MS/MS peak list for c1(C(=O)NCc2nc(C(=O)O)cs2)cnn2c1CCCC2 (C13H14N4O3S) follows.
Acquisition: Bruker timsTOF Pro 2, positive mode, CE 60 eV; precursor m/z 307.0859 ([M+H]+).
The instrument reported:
[
77.039;30
80.050;25
81.045;34 (C4H5N2+)
94.066;105
106.053;28 (C6H6N2+)
108.032;76 (C5H4N2O+)
121.040;350 (C6H5N2O+)
121.077;74 (C7H9N2+)
149.071;1000 (C8H9N2O+)
]
